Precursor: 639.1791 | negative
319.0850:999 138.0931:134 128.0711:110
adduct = [2M-H]-
formula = C16H17ClN2O3
fragments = 319.0850 C16H16ClN2O3-, 128.0711 C6H10NO2-
groups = carboxylic acid, tertiary amine, benzene ring, pyrrolidine, aryl chloride
name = 2-(1-{[3-(4-chlorophenyl)-1,2-oxazol-5-yl]methyl}pyrrolidin-2-yl)acetic acid
smiles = O=C(O)CC1CCCN1Cc1cc(-c2ccc(Cl)cc2)no1
instrument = Bruker timsTOF Pro 2
collision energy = stepped 20/40/60 eV
ccs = 256.9
